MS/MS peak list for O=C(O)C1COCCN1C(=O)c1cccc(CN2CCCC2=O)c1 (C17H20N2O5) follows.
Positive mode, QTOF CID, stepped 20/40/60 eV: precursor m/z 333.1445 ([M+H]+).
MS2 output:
202.086,100; 119.050,57; 91.055,17; 287.139,9; 98.060,7; 333.145,6; 174.092,4; 86.060,2; 118.065,2
